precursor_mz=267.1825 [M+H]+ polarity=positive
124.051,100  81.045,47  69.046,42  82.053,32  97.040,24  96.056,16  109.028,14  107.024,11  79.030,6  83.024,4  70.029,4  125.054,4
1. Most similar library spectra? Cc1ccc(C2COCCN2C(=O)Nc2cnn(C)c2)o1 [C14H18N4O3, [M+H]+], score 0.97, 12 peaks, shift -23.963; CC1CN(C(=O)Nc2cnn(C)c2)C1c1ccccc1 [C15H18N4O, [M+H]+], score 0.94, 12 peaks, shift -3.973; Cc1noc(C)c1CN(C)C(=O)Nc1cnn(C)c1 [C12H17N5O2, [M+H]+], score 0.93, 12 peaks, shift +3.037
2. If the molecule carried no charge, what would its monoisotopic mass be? 266.1743
3. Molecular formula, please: C13H22N4O2
4. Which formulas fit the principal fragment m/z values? 124.051 C5H6N3O+, 109.028 C6H5O2+, 107.024 C5H3N2O+, 97.040 C4H5N2O+, 96.056 C4H6N3+, 82.053 C4H6N2+, 81.045 C4H5N2+, 69.046 C3H5N2+
5. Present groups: urea; morpholine; pyrazole
6. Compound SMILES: CC(C)CC1COCCN1C(=O)Nc1cnn(C)c1
7. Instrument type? Bruker timsTOF Pro 2
8. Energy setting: 60 eV
9. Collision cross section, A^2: 172.1
